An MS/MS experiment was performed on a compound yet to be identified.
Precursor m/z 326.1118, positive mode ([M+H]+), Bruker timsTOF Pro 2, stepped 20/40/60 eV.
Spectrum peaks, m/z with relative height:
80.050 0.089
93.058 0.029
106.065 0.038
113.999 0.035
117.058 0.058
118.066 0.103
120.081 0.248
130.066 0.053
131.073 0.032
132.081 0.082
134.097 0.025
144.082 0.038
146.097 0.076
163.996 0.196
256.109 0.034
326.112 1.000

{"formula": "C15H14F3N3O2", "rdbe": "9", "smiles": "O=C(c1ncoc1C(F)(F)F)N1CCC(c2ccncc2)CC1"}
